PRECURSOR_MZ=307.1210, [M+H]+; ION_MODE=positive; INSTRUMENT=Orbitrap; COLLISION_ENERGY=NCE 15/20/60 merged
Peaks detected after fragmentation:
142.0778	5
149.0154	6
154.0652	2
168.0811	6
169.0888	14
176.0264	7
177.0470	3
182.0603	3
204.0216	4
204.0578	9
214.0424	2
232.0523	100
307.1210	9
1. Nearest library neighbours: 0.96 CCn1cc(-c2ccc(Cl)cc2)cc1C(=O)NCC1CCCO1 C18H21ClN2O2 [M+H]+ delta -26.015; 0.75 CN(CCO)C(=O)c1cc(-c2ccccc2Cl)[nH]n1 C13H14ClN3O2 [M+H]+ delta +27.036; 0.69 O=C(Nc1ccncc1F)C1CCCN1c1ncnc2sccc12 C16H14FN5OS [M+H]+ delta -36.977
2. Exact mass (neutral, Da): 306.1135
3. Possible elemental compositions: C16H19ClN2O2 (+0.7 ppm), C11H16F2N4O4 (-0.8 ppm), C12H20FN2O4P (-2.4 ppm), C14H23FO2S2 (+4.5 ppm); 22 CHNOPSFCl formulas within 5 ppm
4. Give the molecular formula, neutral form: C16H19ClN2O2
5. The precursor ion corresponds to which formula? C16H20ClN2O2+
6. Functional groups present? amide, methoxy, benzene ring, aryl chloride
7. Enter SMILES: CCn1cc(-c2ccc(Cl)cc2)cc1C(=O)NCCOC
